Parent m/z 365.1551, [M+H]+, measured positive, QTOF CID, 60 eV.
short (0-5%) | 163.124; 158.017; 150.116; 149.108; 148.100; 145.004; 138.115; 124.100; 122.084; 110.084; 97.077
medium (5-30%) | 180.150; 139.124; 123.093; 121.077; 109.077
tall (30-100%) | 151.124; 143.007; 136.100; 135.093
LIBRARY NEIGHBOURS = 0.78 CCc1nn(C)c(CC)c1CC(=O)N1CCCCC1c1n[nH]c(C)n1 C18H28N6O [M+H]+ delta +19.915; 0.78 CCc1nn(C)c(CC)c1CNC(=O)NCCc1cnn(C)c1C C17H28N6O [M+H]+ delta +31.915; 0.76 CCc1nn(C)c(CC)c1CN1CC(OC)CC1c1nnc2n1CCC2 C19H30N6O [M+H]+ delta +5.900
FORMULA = C18H22ClFN4O
FRAGMENTS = 143.007 C7H5ClF+, 139.124 C8H15N2+, 124.100 C7H12N2+, 110.084 C6H10N2+
SMILES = CC(C)c1nc2c(n1C)CCN(C(=O)NCc1ccc(F)c(Cl)c1)C2
